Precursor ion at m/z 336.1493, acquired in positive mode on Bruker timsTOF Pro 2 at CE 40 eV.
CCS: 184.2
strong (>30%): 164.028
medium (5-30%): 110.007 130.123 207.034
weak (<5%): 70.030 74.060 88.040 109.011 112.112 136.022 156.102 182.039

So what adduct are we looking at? [M+H]+. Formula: C15H21N5O2S. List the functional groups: urea; morpholine; thiophene. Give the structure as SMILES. CCCC1CN(C(=O)NCc2nc(-c3cccs3)n[nH]2)CCO1. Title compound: 2-propyl-N-{[3-(thiophen-2-yl)-1H-1,2,4-triazol-5-yl]methyl}morpholine-4-carboxamide.
